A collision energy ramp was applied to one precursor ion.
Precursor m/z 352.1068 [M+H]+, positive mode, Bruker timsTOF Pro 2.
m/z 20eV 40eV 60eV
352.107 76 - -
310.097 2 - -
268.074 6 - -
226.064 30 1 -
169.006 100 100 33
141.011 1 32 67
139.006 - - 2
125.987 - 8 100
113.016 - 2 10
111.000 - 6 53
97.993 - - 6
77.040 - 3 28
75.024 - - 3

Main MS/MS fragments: 226.064 C11H13ClNO2+; 169.006 C8H6ClO2+; 141.011 C7H6ClO+; 111.000 C6H4Cl+; 77.040 C6H5+
Which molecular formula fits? C16H18ClN3O4
What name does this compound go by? (2R,6R)-4-(3-chloro-5-methoxybenzoyl)-2-methyl-6-(5-methyl-1,3,4-oxadiazol-2-yl)morpholine
Assigned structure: COc1cc(Cl)cc(C(=O)N2CC(C)OC(c3nnc(C)o3)C2)c1
